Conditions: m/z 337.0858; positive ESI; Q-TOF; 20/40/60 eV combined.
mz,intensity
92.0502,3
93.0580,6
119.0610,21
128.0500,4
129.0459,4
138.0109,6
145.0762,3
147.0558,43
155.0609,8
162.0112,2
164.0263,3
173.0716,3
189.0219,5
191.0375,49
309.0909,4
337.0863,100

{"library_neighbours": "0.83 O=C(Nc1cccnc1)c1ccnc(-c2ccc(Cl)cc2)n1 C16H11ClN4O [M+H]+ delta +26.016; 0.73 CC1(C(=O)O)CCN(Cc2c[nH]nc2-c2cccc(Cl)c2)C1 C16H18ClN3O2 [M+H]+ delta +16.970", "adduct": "[M+H]+", "formula": "C18H13ClN4O", "smiles": "O=C(c1ccnc(-c2ccc(Cl)cc2)n1)N1CCc2ccncc21"}
